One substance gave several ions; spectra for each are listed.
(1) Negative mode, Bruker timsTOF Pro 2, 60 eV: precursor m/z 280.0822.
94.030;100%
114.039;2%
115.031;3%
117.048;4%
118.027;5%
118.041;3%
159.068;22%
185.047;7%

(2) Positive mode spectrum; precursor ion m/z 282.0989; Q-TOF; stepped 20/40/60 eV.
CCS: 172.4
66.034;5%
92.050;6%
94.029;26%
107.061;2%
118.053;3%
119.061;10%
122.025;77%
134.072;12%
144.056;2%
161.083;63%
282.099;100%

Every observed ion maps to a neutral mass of 281.0895 from 280.0822 as [M-H]-, 281.0916 from 282.0989 as [M+H]+.
formula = C14H11N5O2
fragments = from the [M-H]- precursor, 185.047 C9H5N4O-; 159.068 C8H7N4-; 94.030 C5H4NO-
name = 6-hydroxy-N-[3-(4H-1,2,4-triazol-3-yl)phenyl]pyridine-3-carboxamide
smiles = O=C(Nc1cccc(-c2nnc[nH]2)c1)c1ccc(O)nc1
